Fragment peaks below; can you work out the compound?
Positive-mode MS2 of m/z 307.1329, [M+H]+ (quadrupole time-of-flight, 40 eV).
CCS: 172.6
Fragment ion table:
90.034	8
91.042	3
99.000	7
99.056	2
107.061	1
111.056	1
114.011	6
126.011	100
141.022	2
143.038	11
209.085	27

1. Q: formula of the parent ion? C15H20ClN4O+
2. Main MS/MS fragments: 209.085 C11H14ClN2+, 143.038 C6H8ClN2+, 126.011 C6H5ClN+
3. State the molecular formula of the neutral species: C15H19ClN4O
4. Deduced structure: Cn1cc(OC2CCCC2NCc2ccncc2Cl)cn1
